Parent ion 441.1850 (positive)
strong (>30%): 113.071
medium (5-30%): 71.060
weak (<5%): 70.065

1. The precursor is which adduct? [M+H]+
2. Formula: C24H26ClFN4O
3. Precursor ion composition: C24H27ClFN4O+
4. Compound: Sertindole
5. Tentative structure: c1cc(-n2cc(C3CCN(CCN4CCNC4=O)CC3)c3cc(Cl)ccc32)ccc1F
6. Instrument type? Orbitrap ID-X
7. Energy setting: NCE 45%
